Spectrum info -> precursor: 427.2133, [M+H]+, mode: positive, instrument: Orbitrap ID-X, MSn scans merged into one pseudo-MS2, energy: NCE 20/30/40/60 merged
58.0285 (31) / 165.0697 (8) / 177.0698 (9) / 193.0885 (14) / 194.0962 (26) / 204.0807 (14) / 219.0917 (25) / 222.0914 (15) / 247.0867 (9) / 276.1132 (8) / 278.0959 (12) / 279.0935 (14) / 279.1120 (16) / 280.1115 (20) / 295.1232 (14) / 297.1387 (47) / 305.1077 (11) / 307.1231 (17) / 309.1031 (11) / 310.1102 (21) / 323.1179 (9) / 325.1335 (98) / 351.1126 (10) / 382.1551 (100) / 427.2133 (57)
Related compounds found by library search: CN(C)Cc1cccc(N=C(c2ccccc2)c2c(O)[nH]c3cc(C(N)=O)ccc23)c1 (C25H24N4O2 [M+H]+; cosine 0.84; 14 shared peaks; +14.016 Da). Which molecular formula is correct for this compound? C26H26N4O2. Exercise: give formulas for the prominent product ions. 382.1551 C24H20N3O2+, 325.1335 C22H17N2O+, 297.1387 C21H17N2+, 194.0962 C14H12N+, 58.0285 C2H4NO+. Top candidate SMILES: O=C(NC)c1ccc2c(C(=Nc3cccc(CN(C)C)c3)c3ccccc3)c(O)[nH]c2c1. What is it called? MEK inhibitor.
